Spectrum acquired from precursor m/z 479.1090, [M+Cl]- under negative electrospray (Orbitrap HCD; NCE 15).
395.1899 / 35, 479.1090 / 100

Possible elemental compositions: C17H33O7PS2 (-2.1 ppm), C24H25FO5S (-2.4 ppm), C10H27Cl2FN8O6 (-4.2 ppm), C21H26F2O6S (-5.0 ppm); 131 CHNOPSFCl formulas within 5 ppm
Elemental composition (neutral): C24H25FO5S
RDBE: 12
